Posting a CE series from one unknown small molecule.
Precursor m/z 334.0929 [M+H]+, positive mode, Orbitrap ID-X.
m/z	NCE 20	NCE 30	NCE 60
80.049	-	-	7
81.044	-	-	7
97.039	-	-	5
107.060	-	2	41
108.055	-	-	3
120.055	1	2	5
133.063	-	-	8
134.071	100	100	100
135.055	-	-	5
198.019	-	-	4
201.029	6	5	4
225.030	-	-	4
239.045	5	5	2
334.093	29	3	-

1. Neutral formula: C15H13F2N5S
2. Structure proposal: CN(c1nc2c(F)cc(F)cc2s1)C1CN(c2cnccn2)C1
